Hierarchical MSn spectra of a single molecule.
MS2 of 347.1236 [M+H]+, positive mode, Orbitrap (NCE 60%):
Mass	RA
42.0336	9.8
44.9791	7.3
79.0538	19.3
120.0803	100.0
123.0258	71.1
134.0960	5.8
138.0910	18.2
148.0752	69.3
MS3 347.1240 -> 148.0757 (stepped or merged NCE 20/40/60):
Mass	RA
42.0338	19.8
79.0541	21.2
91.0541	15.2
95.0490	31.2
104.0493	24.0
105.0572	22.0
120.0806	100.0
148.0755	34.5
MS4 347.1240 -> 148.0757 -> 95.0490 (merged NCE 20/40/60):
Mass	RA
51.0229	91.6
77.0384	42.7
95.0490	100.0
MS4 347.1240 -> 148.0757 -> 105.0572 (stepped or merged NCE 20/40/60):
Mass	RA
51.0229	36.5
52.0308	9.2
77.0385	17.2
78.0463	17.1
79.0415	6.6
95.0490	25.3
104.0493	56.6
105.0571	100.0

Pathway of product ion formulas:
C18H23N2OS2+ -(C9H13NS2)-> C9H10NO+ -(C3H3N)-> C6H7O+
C18H23N2OS2+ -(C9H13NS2)-> C9H10NO+ -(C2H3O)-> C7H7N+
{"formula": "C18H22N2OS2", "smiles": "CN(C)c1cccc(C(=O)N2CCSC(c3cccs3)CC2)c1"}
